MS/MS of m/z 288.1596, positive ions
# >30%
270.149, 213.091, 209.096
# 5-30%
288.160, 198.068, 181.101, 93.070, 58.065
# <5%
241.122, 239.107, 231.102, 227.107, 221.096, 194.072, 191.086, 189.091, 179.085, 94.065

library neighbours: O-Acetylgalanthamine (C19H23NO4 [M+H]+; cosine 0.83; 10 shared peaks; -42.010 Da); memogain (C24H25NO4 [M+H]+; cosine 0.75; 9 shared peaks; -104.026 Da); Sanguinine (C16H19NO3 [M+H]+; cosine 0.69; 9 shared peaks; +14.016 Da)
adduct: [M+H]+
neutral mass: 287.1521
formula: C17H21NO3
neutral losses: H2O (water) to 270.149
np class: Alkaloids; Tyrosine alkaloids; Amarylidaceae alkaloids
groups: alcohol, methoxy, tertiary amine, benzene ring
name: Epigalantamine
smiles: COc1ccc2c3c1OC1CC(O)C=CC31CCN(C)C2
reported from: Narcissus confusus, Lycoris sanguinea, Lycoris radiata, among others
instrument: Orbitrap ID-X
collision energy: NCE 30%
